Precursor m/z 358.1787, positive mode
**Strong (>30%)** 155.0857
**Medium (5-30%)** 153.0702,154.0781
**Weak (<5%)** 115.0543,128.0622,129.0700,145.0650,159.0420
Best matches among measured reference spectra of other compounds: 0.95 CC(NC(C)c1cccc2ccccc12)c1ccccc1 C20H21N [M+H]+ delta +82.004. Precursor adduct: [M+H]+. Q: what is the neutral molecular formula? C22H22F3N. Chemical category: Benzenoids / Naphthalenes. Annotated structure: CC(NCCCc1cccc(C(F)(F)F)c1)c1cccc2ccccc12. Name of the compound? Cinacalcet. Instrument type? Orbitrap ID-X. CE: 60% (normalized).
